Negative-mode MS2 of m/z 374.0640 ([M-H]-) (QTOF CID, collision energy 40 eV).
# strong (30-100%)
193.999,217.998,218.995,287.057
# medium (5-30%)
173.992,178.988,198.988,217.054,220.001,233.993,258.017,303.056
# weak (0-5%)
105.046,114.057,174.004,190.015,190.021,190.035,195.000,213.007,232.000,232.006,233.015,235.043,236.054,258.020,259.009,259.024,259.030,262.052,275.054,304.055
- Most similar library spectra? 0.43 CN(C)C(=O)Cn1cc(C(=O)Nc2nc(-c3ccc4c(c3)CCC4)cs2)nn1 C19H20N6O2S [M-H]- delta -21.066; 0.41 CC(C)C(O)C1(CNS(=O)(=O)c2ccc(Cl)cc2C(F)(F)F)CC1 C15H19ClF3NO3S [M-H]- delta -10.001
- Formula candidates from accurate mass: C14H13ClF3N5O2 (+0.8 ppm), C12H17F3NO7P (+4.8 ppm), C20H11ClFN5 (+6.9 ppm), C12H23FNO5PS2 (-7.1 ppm), C10H18ClN3O10 (+8.5 ppm); 142 CHNOPSFCl formulas within 10 ppm
- Which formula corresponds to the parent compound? C14H13ClF3N5O2
- Write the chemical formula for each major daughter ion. 178.988 C7H3ClF3-
- SMILES: O=C(O)C1CCCN1Cc1nnnn1-c1ccc(Cl)cc1C(F)(F)F
